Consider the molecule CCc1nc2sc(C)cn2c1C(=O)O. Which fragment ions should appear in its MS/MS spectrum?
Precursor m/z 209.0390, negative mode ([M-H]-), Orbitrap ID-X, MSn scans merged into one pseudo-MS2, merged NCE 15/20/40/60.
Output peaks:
peak|Mass|rel. int.|Annotation
1|56.9802|2|
2|57.9755|99|
3|83.9912|6|
4|84.9990|5|
5|95.0614|3|
6|111.0021|35|
7|126.0256|100|
8|135.0021|8|C6H3N2S-
9|136.0099|4|C6H4N2S-
10|138.0380|8|
11|150.0254|13|C7H6N2S-
12|165.0487|95|C8H9N2S-
13|209.0383|20|C9H9N2O2S-
